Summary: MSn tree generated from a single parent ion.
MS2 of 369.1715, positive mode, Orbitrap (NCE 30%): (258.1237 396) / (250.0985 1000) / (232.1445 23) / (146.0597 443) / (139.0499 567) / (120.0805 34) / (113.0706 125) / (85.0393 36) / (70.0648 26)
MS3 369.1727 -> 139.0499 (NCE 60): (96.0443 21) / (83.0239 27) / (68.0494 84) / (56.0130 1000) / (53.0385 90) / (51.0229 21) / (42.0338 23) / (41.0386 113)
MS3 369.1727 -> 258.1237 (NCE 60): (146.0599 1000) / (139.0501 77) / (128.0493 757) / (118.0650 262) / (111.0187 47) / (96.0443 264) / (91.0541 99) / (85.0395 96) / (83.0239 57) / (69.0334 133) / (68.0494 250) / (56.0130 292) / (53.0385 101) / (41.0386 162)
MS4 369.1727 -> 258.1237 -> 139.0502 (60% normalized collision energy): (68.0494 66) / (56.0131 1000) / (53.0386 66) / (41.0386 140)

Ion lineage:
C20H22FN4O2+ -(C14H15FN2)-> C6H7N2O2+
C20H22FN4O2+ -(C6H6FN)-> C14H16N3O2+ -(C8H9N)-> C6H7N2O2+
Q: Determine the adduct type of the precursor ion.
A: [M+H]+
Q: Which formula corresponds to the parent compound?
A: C20H21FN4O2
Q: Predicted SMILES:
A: O=C(Nc1ccc(F)cc1)NC1CCN(C(=O)N2CCc3ccccc32)C1
